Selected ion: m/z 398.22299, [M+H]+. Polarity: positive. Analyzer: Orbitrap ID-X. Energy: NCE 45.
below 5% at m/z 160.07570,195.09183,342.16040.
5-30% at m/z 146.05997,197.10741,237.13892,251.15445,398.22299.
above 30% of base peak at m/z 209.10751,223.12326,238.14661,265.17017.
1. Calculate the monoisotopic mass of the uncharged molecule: 397.2154
2. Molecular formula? C26H27N3O
3. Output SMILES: CC1(C)CCN(CCOc2ccc3[nH]ccc3c2)c2ccc(-c3cccnc3)cc21
4. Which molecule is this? STAT5-IN-2
